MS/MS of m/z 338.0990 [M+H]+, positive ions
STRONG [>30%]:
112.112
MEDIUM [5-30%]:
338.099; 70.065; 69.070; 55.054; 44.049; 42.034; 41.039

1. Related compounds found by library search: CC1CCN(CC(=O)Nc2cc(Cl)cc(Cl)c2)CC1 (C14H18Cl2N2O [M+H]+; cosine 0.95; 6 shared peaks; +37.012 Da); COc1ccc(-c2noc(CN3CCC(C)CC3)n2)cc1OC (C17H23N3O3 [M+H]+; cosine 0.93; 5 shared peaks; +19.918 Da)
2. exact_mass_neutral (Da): 337.0919
3. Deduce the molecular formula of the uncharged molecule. C15H19N3O2S2
4. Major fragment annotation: 112.112 C7H14N+, 70.065 C4H8N+, 69.070 C5H9+
5. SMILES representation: CC1CCN(Cc2nnc(SCC(=O)c3cccs3)o2)CC1
6. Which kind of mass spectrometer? Orbitrap ID-X, MSn scans merged into one pseudo-MS2
7. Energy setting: merged NCE 15/20/40/60
